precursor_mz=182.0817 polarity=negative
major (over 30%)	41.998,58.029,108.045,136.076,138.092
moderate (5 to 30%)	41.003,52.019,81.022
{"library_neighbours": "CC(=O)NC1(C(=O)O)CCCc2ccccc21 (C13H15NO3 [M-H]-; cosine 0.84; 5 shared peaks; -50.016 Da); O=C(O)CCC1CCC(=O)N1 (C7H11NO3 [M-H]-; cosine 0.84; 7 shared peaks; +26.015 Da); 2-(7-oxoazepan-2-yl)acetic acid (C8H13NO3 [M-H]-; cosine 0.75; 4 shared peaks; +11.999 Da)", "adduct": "[M-H]-", "formula": "C9H13NO3", "fragments": "138.092 C8H12NO-, 136.076 C8H10NO-, 108.045 C6H6NO-, 58.029 C2H4NO-, 41.998 CNO-", "diagnostic_ions": "41.998 = cyanate", "name": "2-oxo-octahydro-1H-indole-6-carboxylic acid", "smiles": "O=C1CC2CCC(C(=O)O)CC2N1", "instrument": "Orbitrap ID-X", "collision_energy": "NCE 60"}
